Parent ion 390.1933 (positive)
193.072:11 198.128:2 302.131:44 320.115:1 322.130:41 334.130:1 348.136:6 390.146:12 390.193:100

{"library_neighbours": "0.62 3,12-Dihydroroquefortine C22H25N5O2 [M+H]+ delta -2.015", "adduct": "[M+H]+", "formula": "C22H23N5O2", "fragments": "322.130 C17H16N5O2+, 193.072 C8H9N4O2+", "instrument": "Orbitrap ID-X", "collision_energy": "20% (normalized)"}
